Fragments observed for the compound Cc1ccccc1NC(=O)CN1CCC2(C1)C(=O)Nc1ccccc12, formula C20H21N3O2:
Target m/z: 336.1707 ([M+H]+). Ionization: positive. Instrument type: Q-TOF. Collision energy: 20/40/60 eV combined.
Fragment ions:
{"peak_list": {"127.0544": [64, "C10H7+"], "130.0656": [33, "C9H8N+"], "132.0446": [21, "C8H6NO+"], "144.0810": [28, "C10H10N+"], "154.0659": [248, "C11H8N+"], "158.0601": [43, "C10H8NO+"], "160.0759": [34, "C10H10NO+"], "163.0394": 40, "172.0766": [397, "C11H10NO+"], "201.1032": [1000, "C12H13N2O+"], "336.1715": [332, "C20H22N3O2+"]}}
CCS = 184.4
